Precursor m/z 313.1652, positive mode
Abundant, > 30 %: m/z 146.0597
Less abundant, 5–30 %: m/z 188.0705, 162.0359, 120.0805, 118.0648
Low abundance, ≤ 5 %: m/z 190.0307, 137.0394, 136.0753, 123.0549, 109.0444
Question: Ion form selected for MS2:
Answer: [M+H]+
Question: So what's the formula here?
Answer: C17H20N4O2
Question: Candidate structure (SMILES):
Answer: C(=O)(Nc1cn(C)nc1CC)c1ccc2c(c1)CCN2C(C)=O
Question: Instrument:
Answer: Orbitrap ID-X
Question: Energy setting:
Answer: NCE 60%
